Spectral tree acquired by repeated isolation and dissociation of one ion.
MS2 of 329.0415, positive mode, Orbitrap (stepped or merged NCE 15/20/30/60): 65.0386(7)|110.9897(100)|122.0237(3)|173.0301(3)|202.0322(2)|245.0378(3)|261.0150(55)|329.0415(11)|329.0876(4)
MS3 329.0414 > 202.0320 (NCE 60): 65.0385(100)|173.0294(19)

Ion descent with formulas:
C16H13N2O2S2+ -(C5H5NOS)-> C11H8NOS+
What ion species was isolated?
[M+H]+
Q: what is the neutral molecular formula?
C16H12N2O2S2
Give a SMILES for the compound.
O=C(c1cccs1)N1N=C(c2cccs2)CC1c1ccco1
